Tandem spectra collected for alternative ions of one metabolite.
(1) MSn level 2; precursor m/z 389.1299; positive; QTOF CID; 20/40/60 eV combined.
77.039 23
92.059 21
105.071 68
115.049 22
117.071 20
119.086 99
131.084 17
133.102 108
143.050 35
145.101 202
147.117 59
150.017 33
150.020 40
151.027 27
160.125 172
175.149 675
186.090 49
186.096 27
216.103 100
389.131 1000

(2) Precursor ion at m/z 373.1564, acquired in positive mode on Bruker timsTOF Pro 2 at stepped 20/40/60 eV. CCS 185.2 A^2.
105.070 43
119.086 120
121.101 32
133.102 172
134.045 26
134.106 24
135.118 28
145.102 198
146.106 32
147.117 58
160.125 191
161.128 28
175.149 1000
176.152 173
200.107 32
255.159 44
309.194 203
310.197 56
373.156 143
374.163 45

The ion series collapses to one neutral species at 350.1667 from 389.1299 as [M+K]+, 350.1672 from 373.1564 as [M+Na]+.
Provide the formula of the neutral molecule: C18H26N2O3S
Fragment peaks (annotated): from the [M+Na]+ precursor, 175.149 C13H19+, 160.125 C12H16+, 147.117 C11H15+, 145.102 C11H13+, 119.086 C9H11+
Deduced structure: Cc1nnc(C(C)S(=O)(=O)Cc2c(C)cc(C(C)(C)C)cc2C)o1
